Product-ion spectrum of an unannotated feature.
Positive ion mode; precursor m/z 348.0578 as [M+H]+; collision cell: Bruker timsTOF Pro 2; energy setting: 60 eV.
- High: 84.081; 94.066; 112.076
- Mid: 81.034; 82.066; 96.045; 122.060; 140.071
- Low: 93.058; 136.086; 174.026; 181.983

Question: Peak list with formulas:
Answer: 112.076 C6H10NO+; 96.045 C5H6NO+; 94.066 C6H8N+; 93.058 C6H7N+; 84.081 C5H10N+; 82.066 C5H8N+; 81.034 C5H5O+
Question: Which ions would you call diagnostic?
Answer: 84.081 = tetrahydropyridinium (piperidine type)
Question: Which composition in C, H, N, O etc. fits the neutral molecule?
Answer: C16H14ClN3O2S
Question: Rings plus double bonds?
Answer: 11
Question: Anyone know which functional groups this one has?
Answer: lactam, benzene ring, thiophene, aryl chloride
Question: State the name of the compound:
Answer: 4-[3-(3-chloro-1-benzothiophen-2-yl)-1,2,4-oxadiazol-5-yl]-1-methylpiperidin-2-one
Question: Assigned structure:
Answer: Clc1c(-c2noc(C3CCN(C)C(=O)C3)n2)sc2ccccc12
